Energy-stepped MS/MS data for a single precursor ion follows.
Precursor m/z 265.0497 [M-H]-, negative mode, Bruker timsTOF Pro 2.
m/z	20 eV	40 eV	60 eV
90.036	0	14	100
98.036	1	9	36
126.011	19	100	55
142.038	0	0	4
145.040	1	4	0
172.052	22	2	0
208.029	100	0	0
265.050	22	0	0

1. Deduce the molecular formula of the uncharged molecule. C11H11ClN4O2
2. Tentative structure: Cn1ncn(CC(=O)Nc2ccccc2Cl)c1=O
